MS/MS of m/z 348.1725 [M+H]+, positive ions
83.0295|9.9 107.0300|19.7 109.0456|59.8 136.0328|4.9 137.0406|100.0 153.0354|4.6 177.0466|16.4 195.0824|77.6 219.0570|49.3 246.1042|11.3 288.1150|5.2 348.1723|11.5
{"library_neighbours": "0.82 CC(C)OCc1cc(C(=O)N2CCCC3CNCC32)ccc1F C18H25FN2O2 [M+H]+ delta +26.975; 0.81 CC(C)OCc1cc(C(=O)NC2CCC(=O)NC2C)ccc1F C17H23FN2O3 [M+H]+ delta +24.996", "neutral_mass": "347.1645", "formula": "C18H22FN3O3", "fragments": "246.1042 C13H13FN3O+, 195.0824 C11H12FO2+, 137.0406 C8H6FO+, 109.0456 C7H6F+, 107.0300 C7H4F+", "diagnostic_ions": "109.0456 = fluorobenzyl", "groups": "amide; benzene ring; pyrrolidine; aryl fluoride", "smiles": "Cc1nc(C2CCCN2C(=O)c2ccc(F)c(COC(C)C)c2)no1", "name": "3-(1-{4-fluoro-3-[(propan-2-yloxy)methyl]benzoyl}pyrrolidin-2-yl)-5-methyl-1,2,4-oxadiazole", "instrument": "Bruker timsTOF Pro 2", "collision_energy": "stepped 20/40/60 eV", "ccs": "183.6"}
